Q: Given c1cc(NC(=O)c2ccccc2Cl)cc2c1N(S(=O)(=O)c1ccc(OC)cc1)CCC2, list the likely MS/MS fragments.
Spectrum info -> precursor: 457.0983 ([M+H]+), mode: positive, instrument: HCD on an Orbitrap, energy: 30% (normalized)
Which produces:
{"msms": {"285.0790": 100, "138.9940": 42, "286.0865": 20, "148.0754": 2}}
